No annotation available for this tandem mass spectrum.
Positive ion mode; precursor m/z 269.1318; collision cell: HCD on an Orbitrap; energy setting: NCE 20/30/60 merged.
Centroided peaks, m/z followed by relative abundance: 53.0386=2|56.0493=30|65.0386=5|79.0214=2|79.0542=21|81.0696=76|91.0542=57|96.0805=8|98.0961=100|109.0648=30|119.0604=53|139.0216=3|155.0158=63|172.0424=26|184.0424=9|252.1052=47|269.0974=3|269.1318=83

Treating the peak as [M+H]+ leaves a neutral of 269.1318 - 1.0073 = 268.1245 Da.
Formula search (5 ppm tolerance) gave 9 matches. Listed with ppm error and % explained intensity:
C13H20N2O2S -0.1 ppm, 100%
C11H14F2N6 -1.0 ppm, 93%
C8H21ClN6S +3.1 ppm, 68%
m/z 139.0216 fits C13H20N2O2S (as C7H7OS+) and rules out C11H14F2N6.
Highest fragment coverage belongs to C13H20N2O2S, which deviates by -0.1 ppm and has RDBE 5.
The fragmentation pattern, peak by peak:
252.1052 C13H18NO2S+, loss of ammonia (H3N)
184.0424 C8H10NO2S+, loss of C5H11N
172.0424 C7H10NO2S+, loss of C6H11N
155.0158 C7H7O2S+, loss of C6H14N2
98.0961 C6H12N+, loss of C7H9NO2S
91.0542 C7H7+, loss of C6H14N2O2S
81.0696 C6H9+, loss of C7H12N2O2S
79.0542 C6H7+, loss of C7H14N2O2S
56.0493 C3H6N+, loss of C10H15NO2S
Fragmentation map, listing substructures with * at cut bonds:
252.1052 *C1CCCCC1NS(=O)(=O)c1ccc(C)cc1
184.0424 *C(*)NS(=O)(=O)c1ccc(C)cc1
172.0424 *NS(=O)(=O)c1ccc(C)cc1
155.0158 *S(=O)(=O)c1ccc(C)cc1
Result: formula C13H20N2O2S, SMILES Cc1ccc(S(=O)(=O)NC2CCCCC2N)cc1
